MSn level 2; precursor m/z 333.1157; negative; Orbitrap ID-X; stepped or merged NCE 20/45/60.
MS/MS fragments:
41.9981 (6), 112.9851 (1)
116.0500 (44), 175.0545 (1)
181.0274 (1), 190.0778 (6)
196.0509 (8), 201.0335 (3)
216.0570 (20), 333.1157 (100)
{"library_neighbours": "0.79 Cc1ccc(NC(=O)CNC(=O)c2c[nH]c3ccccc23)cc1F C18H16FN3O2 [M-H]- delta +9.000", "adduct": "[M-H]-", "neutral_mass": "334.1230", "candidate_formulas": "C19H15FN4O (0.0 ppm), C11H16F6N4O (+0.4 ppm), C10H18N6O7 (-2.2 ppm), C10H21ClF2N4O4 (+3.1 ppm); 36 CHNOPSFCl formulas within 5 ppm", "formula": "C19H15FN4O", "precursor_ion": "C19H14FN4O-", "fragments": "196.0509 C11H6N3O-; 190.0778 C10H9FN3-; 116.0500 C8H6N-; 41.9981 CNO-", "groups": "amide; nitrile; benzene ring; imidazole; aryl fluoride", "smiles": "Cc1c(C#N)cccc1C(=O)Nc1ccc(-n2ccnc2C)c(F)c1"}
